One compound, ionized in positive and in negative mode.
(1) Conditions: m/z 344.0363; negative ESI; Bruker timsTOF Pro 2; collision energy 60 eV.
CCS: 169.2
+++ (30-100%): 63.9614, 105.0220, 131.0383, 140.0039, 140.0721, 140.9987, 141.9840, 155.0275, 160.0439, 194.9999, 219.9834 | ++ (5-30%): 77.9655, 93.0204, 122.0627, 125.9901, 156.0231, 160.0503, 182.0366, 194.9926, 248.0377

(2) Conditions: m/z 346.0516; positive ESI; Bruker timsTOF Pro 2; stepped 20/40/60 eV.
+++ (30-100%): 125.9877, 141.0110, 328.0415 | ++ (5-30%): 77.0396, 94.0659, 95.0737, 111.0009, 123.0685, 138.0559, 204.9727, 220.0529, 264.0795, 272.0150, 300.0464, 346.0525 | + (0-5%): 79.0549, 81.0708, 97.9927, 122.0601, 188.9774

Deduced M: 345.0436 from 344.0363 as [M-H]-; 345.0443 from 346.0516 as [M+H]+.
formula: C14H16ClNO5S
fragments: from the [M+H]+ precursor, 328.0415 C14H15ClNO4S+, 300.0464 C13H15ClNO3S+, 141.0110 C7H6ClO+, 123.0685 C7H9NO+, 111.0009 C6H4Cl+
smiles: COc1ccc(Cl)c(S(=O)(=O)N2C3CCC2C(C(=O)O)C3)c1
name: 7-(2-chloro-5-methoxybenzenesulfonyl)-7-azabicyclo[2.2.1]heptane-2-carboxylic acid
